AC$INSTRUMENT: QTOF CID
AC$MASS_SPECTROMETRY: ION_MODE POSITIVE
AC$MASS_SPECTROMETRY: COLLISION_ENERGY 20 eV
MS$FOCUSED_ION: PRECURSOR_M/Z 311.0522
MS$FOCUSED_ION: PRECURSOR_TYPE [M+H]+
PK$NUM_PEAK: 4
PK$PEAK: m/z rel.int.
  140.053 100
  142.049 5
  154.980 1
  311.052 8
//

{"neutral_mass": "310.0446", "formula": "C13H14N2O3S2", "precursor_ion": "C13H15N2O3S2+", "fragments": "140.053 C7H10NS+", "groups": "carboxylic acid, amide, thiophene, thiazole", "smiles": "c1(C(=O)O)ccc(C(=O)NC(CC)c2ncc(C)s2)s1"}
